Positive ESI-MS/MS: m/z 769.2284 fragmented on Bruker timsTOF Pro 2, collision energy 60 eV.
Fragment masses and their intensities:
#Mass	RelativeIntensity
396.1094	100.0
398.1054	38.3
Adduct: [2M+Na]+
Formula: C19H20ClN3O3
